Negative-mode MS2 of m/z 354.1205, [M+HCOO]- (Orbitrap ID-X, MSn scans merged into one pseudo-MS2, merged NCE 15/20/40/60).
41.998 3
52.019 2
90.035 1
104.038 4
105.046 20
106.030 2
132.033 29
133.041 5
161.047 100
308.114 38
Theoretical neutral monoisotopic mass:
309.1226
Which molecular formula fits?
C16H15N5O2
What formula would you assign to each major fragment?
308.114 C16H14N5O2-, 161.047 C7H5N4O-, 41.998 CNO-
What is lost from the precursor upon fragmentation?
CH2O2 (formic acid from the adduct) to 308.114
What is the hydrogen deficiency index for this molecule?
12
Structural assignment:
O=C(NCCc1ccccc1)Nc1ccc2[nH]nnc(=O)c2c1
